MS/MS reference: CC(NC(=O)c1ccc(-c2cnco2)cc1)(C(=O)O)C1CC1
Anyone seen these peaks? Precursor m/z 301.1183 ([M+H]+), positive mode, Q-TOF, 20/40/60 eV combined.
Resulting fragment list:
84.081:5[C5H10N+] 89.039:41[C7H5+] 116.050:13[C8H6N+] 117.034:6 144.045:11[C9H6NO+] 171.055:2[C10H7N2O+] 172.040:100[C10H6NO2+] 189.066:10[C10H9N2O2+] 255.114:4[C15H15N2O2+] 301.118:10[C16H17N2O4+]
